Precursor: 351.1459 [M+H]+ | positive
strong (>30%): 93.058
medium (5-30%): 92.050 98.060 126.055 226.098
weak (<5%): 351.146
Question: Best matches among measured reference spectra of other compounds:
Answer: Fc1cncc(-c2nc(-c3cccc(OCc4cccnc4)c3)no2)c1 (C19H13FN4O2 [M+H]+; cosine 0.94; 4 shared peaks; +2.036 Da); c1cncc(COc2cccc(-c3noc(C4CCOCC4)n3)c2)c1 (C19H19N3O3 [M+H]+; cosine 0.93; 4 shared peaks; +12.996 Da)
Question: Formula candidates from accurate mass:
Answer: C19H18N4O3 (+2.1 ppm), C17H15FN8 (-5.0 ppm), C14H26F4OS2 (+7.1 ppm); 74 CHNOPSFCl formulas within 10 ppm
Question: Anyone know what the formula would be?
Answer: C19H18N4O3
Question: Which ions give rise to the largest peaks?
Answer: 98.060 C5H8NO+, 93.058 C6H7N+, 92.050 C6H6N+
Question: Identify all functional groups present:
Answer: lactam, benzene ring, pyridine
Question: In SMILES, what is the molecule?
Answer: O=C1CC(c2nc(-c3cccc(OCc4cccnc4)c3)no2)CCN1
Question: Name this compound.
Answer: 4-(3-{3-[(pyridin-3-yl)methoxy]phenyl}-1,2,4-oxadiazol-5-yl)piperidin-2-one
Question: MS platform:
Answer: Bruker timsTOF Pro 2
Question: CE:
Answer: 40 eV
Question: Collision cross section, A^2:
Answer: 176.6
